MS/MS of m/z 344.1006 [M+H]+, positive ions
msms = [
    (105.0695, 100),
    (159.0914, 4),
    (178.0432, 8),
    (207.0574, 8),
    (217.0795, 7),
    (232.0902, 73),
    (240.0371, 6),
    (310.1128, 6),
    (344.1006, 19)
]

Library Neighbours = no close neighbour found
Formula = C16H17N5S2
Smiles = CSc1nnc(CSc2ncccn2)n1CCc1ccccc1
Instrument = Orbitrap ID-X
Collision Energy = NCE 30%
